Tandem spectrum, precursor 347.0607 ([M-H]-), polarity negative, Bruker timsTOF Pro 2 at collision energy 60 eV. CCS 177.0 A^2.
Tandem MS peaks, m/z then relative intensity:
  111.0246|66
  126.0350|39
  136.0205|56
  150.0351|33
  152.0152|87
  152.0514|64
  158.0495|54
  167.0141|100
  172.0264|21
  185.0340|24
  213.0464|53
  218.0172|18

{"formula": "C17H14ClFN2O3", "groups": "amide, benzene ring, aryl fluoride, aryl chloride", "smiles": "CC(=O)Nc1ccc(Cl)c(C(=O)N2CCOc3ccc(F)cc32)c1", "name": "N-[4-chloro-3-(6-fluoro-3,4-dihydro-2H-1,4-benzoxazine-4-carbonyl)phenyl]acetamide"}
